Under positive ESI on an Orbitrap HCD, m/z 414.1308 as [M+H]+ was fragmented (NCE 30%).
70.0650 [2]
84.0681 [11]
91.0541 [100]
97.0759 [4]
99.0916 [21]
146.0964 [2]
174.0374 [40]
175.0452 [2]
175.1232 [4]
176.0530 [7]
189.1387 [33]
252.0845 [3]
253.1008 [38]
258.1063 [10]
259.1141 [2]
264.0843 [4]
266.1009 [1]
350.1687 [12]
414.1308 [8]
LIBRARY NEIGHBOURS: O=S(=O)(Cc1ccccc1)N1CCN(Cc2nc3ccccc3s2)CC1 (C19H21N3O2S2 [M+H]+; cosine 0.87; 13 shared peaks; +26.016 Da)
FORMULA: C21H23N3O2S2
DIAGNOSTIC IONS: 91.0541 = benzyl/tropylium
SMILES: O=S(=O)(Cc1ccccc1)N1CCN(Cc2nc(-c3ccccc3)cs2)CC1
